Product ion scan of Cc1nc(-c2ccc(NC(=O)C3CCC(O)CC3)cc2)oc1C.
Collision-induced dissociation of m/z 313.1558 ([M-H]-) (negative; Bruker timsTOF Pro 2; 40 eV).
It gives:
92.0508 3.0; 117.0463 11.4; 118.0662 74.1; 128.0508 2.2
187.0881 100.0; 243.1135 16.8; 244.1220 2.3; 295.1425 3.4
313.1551 13.5
